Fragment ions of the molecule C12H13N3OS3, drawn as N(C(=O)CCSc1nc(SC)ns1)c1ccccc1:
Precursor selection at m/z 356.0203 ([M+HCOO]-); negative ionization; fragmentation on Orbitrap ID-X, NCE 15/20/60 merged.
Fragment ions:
(162.9460,1.000) [C3H3N2S3-], (57.9753,0.521), (222.0162,0.055), (44.9978,0.032)
